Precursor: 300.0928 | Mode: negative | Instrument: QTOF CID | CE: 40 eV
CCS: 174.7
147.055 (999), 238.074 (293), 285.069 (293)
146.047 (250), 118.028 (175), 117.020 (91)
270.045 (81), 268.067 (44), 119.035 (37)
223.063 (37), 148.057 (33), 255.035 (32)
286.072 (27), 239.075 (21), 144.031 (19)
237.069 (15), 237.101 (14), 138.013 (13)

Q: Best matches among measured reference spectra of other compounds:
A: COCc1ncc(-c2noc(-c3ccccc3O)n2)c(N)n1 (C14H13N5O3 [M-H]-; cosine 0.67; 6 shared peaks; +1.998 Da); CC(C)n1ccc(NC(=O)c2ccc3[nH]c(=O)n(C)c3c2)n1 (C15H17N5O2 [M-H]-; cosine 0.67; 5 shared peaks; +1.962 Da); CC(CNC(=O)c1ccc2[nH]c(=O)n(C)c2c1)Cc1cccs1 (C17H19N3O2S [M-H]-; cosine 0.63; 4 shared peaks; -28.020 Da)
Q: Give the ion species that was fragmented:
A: [M-H]-
Q: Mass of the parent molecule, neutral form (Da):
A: 301.0997
Q: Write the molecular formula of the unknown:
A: C14H15N5OS
Q: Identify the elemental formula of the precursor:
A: C14H14N5OS-
Q: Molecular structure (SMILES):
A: CN(Cc1ccc(S(C)=O)cc1)c1ncnc2nc[nH]c12
